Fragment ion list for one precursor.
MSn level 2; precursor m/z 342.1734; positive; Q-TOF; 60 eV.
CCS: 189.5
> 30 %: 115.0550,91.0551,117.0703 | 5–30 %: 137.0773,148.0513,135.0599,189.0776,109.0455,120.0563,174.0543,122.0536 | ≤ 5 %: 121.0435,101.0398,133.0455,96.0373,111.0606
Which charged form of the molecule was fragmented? [M+H]+. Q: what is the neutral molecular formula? C18H20FN5O. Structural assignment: Cc1cc(F)ccc1C(C)NC(=O)c1cn(C)nc1-c1cnn(C)c1.
